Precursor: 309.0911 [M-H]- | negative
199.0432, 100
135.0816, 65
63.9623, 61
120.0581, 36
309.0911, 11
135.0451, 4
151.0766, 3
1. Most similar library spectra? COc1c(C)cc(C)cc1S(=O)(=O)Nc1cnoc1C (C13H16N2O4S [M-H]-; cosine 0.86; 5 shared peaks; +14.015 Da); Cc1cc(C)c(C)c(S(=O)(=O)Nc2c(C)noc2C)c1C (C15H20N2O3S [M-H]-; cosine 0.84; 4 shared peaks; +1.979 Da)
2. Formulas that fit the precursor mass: C14H18N2O4S (-1.1 ppm), C9H19ClN6O2S (+1.6 ppm), C14H24ClFS2 (-2.7 ppm), C9H18F4N2O3S (+3.1 ppm); 27 CHNOPSFCl formulas within 5 ppm
3. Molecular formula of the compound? C14H18N2O4S
4. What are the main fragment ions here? 199.0432 C9H11O3S-, 135.0816 C9H11O-, 63.9623 O2S-
5. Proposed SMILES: COc1c(C)cc(C)cc1S(=O)(=O)Nc1c(C)noc1C
6. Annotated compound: N-(3,5-dimethyl-1,2-oxazol-4-yl)-2-methoxy-3,5-dimethylbenzene-1-sulfonamide
7. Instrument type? Orbitrap ID-X, MSn scans merged into one pseudo-MS2
8. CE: merged NCE 15/20/40/60
